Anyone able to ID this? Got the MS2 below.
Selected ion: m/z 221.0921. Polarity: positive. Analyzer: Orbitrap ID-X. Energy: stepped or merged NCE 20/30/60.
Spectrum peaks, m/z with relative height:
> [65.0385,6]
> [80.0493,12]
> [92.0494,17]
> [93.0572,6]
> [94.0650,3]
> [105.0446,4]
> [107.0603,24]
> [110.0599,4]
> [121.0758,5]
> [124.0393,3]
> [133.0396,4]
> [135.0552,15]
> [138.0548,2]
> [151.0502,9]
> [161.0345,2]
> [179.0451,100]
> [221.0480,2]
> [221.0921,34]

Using [M+H]+, the arithmetic 221.0921 - 1.0073 gives 220.0848 Da for M.
Of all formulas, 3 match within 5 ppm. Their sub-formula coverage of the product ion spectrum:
C11H12N2O3 +0.1 ppm, 100%
C9H14F2N2S +1.1 ppm, 80%
C6H13ClN6O +4.0 ppm, 14%
The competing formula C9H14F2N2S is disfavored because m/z 135.0552, explained by C11H12N2O3 as C7H7N2O+, is not a subformula ion of it.
C11H12N2O3 was retained as the molecular formula: +0.1 ppm, RDBE 7, best fragment agreement.
Interpreting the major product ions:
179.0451 C8H7N2O3+, loss of propene (C3H6)
151.0502 C7H7N2O2+, loss of C4H6O
135.0552 C7H7N2O+, loss of C4H6O2
133.0396 C7H5N2O+, loss of C4H8O2
107.0603 C6H7N2+, loss of C5H6O3
Which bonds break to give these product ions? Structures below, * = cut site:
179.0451 *n1c(=O)[nH]c2ccc(C(=O)O)cc21
135.0552 *c1ccc2[nH]c(=O)n(*)c2c1
133.0396 *c1ccc2[nH]c(=O)n(*)c2c1
Result: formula C11H12N2O3, SMILES CC(C)n1c(=O)[nH]c2ccc(C(=O)O)cc21
